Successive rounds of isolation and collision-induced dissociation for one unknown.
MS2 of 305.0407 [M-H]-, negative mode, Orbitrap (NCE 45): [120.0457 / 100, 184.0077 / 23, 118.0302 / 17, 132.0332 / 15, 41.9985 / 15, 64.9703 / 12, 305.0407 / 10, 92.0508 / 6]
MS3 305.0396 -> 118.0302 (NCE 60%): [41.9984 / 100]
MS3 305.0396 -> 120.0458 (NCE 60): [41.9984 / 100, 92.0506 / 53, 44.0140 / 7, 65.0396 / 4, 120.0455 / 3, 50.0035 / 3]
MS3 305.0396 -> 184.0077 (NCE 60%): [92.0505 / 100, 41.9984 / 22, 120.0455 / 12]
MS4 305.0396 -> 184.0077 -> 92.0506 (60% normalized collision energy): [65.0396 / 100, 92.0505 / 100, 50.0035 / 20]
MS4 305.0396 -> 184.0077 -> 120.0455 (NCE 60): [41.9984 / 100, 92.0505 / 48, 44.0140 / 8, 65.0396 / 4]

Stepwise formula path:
C14H10FN2O3S- -(C7H6FNO2S)-> C7H4NO-
C14H10FN2O3S- -(C7H4FNO2S)-> C7H6NO-
C14H10FN2O3S- -(C7H4FN)-> C7H6NO3S- -(CO3S)-> C6H6N-
C14H10FN2O3S- -(C7H4FN)-> C7H6NO3S- -(O2S)-> C7H6NO-
Top-ranked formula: C14H11FN2O3S. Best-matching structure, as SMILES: O=C1Nc2ccccc2S(=O)(=O)N1Cc1ccc(F)cc1. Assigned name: 2-[(4-fluorophenyl)methyl]-3,4-dihydro-2H-1lambda6,2,4-benzothiadiazine-1,1,3-trione.
